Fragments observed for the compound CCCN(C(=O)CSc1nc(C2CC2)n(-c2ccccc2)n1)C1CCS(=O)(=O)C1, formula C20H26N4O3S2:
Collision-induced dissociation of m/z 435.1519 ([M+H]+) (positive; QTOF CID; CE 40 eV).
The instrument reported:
m/z 119.060   24; 144.081   21; 148.022   22; 163.033   99; 176.074   31 (C7H14NO2S+); 202.044   61 (C10H8N3S+); 230.075   763 (C12H12N3S+); 232.073   45; 258.070   1000 (C13H12N3OS+); 260.068   62
CCS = 203.6
